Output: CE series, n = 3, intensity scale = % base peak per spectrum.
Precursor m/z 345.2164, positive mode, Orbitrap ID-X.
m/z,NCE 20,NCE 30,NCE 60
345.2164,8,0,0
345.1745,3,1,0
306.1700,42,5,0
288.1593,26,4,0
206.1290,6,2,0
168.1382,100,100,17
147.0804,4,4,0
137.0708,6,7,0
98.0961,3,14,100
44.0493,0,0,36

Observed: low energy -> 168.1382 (C10H18NO+) base peak; high energy -> 98.0961 (C6H12N+) base peak.
Adduct	[M+H]+
Fragments	288.1593 C17H22NO3+; 168.1382 C10H18NO+; 98.0961 C6H12N+; 44.0493 C2H6N+
Formula	C20H28N2O3
Name	4-[(1-BUTANOYLPIPERIDIN-3-YL)METHOXY]-N-CYCLOPROPYLBENZAMIDE
Smiles	CCCC(=O)N1CCCC(COc2ccc(C(=O)NC3CC3)cc2)C1
